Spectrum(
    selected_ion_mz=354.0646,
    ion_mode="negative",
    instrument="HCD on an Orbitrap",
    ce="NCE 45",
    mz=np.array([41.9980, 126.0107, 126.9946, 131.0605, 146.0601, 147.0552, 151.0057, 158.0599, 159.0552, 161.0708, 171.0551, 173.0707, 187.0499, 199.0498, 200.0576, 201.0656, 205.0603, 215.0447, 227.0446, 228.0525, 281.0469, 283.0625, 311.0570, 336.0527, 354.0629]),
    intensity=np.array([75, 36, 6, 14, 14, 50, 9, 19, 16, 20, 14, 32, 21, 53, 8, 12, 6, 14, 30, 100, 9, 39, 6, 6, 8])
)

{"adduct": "[M-H]-", "formula": "C18H14ClN3O3", "smiles": "Cc1cc(C)c2c3c(oc2n1)C(=O)N(c1cccc(Cl)c1)CC(=O)N3"}
